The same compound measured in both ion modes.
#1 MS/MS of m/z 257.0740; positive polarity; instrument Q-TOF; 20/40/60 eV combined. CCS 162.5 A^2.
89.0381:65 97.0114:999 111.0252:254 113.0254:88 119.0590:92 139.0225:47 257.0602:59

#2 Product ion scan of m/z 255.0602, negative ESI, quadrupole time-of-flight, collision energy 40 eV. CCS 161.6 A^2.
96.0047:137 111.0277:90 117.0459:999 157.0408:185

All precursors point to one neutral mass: 256.0667 from 257.0740 as [M+H]+; 256.0675 from 255.0602 as [M-H]-.
Best-fit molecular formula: C14H12N2OS
Which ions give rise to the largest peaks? from the [M-H]- precursor, 157.0408 C9H5N2O-; 117.0459 C7H5N2-; 111.0277 C6H7S-; 96.0047 C5H4S-
What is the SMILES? N#Cc1ccc(NC(=O)CCc2ccsc2)cc1
